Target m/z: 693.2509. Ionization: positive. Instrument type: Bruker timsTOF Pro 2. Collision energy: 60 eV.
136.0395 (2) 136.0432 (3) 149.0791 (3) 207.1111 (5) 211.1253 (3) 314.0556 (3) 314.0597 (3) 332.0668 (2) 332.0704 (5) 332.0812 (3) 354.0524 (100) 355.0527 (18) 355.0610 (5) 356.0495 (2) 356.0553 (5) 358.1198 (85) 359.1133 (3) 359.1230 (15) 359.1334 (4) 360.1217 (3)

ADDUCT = [2M+Na]+
FORMULA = C16H21N3O3S
SMILES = N#Cc1cccc(CS(=O)(=O)NCCCN2CCCCC2=O)c1
